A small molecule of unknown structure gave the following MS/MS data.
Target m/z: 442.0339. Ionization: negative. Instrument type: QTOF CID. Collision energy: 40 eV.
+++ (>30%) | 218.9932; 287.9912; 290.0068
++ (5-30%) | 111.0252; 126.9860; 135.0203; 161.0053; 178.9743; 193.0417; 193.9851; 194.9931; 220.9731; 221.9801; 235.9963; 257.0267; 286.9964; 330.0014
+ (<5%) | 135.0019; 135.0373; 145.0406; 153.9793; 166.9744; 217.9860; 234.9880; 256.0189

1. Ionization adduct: [M-H]-
2. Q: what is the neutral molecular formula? C20H14FN3O4S2
3. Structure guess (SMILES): O=C(COc1ccccc1F)Nc1nc(-c2cccs2)c(NC(=O)c2ccco2)s1
